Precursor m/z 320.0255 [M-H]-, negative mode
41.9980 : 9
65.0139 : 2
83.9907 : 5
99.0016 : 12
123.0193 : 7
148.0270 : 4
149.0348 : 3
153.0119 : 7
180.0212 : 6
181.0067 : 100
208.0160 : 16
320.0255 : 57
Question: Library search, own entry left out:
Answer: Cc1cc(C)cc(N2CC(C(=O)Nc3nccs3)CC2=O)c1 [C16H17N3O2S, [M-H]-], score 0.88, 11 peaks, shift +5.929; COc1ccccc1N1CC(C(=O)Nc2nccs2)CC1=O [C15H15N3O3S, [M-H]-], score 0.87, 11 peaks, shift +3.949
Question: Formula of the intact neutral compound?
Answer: C14H12ClN3O2S
Question: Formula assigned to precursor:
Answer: C14H11ClN3O2S-
Question: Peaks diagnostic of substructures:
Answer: 41.9980 = cyanate
Question: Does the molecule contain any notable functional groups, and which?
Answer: amide; lactam; benzene ring; thiazole; aryl chloride
Question: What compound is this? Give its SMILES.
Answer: O=C(Nc1nccs1)C1CC(=O)N(c2cccc(Cl)c2)C1
Question: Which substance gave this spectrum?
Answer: 1-(3-chlorophenyl)-5-oxo-N-(1,3-thiazol-2-yl)-3-pyrrolidinecarboxamide
Question: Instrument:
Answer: Orbitrap ID-X
Question: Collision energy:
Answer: NCE 20/30/60 merged
